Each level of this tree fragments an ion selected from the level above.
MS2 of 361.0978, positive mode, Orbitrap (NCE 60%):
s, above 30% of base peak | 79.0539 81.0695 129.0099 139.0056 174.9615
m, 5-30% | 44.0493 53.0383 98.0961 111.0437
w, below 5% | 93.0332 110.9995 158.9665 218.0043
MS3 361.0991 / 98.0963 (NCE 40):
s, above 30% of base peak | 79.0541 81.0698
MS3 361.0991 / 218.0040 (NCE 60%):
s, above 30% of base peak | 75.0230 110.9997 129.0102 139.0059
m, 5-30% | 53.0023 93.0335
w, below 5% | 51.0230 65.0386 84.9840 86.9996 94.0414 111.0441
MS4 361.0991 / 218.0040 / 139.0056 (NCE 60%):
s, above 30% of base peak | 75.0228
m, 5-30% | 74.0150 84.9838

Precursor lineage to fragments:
C15H22ClN2O4S+, minus C9H10ClNO4S gives C6H12N+
C15H22ClN2O4S+, minus C7H13NO2 gives C8H9ClNO2S+
adduct: [M+H]+
formula: C15H21ClN2O4S
smiles: CC(NS(=O)(=O)c1ccc(Cl)cc1)C(=O)NCC1(O)CCCC1
